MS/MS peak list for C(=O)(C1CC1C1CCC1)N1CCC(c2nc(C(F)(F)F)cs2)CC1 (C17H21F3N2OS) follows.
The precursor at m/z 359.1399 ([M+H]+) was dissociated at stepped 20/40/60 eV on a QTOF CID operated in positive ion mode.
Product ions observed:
67.0546; 5 / 77.0389; 5 / 79.0543; 9 / 81.0700; 4 / 82.0659; 4 / 93.0702; 3 / 95.0732; 3 / 95.0857; 15 / 105.0703; 4 / 123.0806; 9 / 192.0092; 3 / 220.0403; 10 / 235.0515; 7 / 237.0671; 100 / 239.0636; 6 / 359.1405; 62
Collision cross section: 179.6
